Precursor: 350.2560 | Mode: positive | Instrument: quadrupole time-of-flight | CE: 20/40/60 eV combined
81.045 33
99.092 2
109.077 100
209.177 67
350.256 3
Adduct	[M+H]+
Candidate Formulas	C17H36ClN3O2 (-2.5 ppm), C18H31N5O2 (+2.7 ppm), C23H31N3 (-8.8 ppm), C16H30F3N5 (+9.7 ppm); 11 CHNOPSFCl formulas within 10 ppm
Formula	C18H31N5O2
Fragments	209.177 C11H21N4+; 109.077 C6H9N2+; 81.045 C4H5N2+
Smiles	CCn1cc(CN2CCCN(C(=O)NC3CCCC3OC)CC2)cn1
